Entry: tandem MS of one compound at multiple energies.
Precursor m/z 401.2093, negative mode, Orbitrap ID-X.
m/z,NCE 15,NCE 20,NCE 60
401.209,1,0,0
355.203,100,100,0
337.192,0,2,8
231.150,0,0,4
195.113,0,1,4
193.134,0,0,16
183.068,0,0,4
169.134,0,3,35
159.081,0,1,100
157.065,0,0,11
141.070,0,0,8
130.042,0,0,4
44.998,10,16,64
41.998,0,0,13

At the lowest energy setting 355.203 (C21H27N2O3-) is the base peak; at the highest, 159.081 (C11H11O-) is.
Q: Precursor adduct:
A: [M+HCOO]-
Q: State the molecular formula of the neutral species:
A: C21H28N2O3
Q: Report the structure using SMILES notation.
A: CC1(C)CCC(NC(=O)C2CC23CCOc2ccccc23)(C(N)=O)CC1
